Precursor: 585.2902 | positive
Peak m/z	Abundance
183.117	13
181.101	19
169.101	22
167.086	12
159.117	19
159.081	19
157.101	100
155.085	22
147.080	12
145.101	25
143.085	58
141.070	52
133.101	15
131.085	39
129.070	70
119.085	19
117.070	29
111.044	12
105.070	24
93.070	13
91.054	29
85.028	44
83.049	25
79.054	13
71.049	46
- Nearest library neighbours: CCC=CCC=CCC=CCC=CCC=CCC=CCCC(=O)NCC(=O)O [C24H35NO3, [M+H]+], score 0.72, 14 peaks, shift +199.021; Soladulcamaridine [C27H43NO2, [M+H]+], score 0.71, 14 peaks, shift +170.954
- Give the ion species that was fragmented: [M+H]+
- Monoisotopic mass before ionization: 584.2833
- Provide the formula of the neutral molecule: C29H44O12
- NP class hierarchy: Terpenoids > Steroids
- In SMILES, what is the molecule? CC1OC(OC2CC(O)C3(CO)C4C(O)CC5(C)C(C6=CC(=O)OC6)CCC5(O)C4CCC3(O)C2)C(O)C(O)C1O
- So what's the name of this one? ouabain
- Reported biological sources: Strophanthus kombe, Strophanthus gratus, Acokanthera schimperi, among others
- Instrument: Orbitrap ID-X
- Energy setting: NCE 60%
